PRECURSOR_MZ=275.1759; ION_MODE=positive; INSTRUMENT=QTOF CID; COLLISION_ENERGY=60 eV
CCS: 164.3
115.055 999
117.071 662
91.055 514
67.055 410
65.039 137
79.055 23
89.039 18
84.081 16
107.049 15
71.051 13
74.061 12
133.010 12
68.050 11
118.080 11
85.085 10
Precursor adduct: [M+H]+
Candidate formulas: C16H22N2O2 (+1.8 ppm), C15H27ClO2 (-4.9 ppm), C11H22F4N2O (+6.6 ppm); 8 CHNOPSFCl formulas within 10 ppm
Give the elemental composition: C16H22N2O2
Exercise: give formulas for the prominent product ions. 117.071 C9H9+; 115.055 C9H7+; 91.055 C7H7+; 67.055 C5H7+; 65.039 C5H5+
Which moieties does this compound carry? methoxy; urea; benzene ring
Resolved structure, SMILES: C1(C(COC)NC(=O)NC2Cc3ccccc3C2)CC1
